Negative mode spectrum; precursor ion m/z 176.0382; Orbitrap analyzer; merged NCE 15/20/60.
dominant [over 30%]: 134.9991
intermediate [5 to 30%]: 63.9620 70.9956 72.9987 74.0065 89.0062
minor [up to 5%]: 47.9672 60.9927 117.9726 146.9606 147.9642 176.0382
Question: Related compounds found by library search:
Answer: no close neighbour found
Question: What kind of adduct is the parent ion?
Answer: [M-H]-
Question: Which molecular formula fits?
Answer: C6H11NO3S
Question: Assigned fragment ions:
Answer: 134.9991 C3H5NO3S-, 117.9726 C3H2O3S-, 89.0062 C3H5OS-, 74.0065 C2H4NS-, 72.9987 C2H3NS-, 70.9956 C3H3S-, 47.9672 OS-
Question: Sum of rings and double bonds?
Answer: 2
Question: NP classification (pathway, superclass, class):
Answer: Amino acids and Peptides / Small peptides
Question: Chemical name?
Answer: Alliin
Question: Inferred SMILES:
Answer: C(=C)C[S+]([O-])CC(N)C(=O)O
Question: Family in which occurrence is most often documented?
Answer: Amaryllidaceae
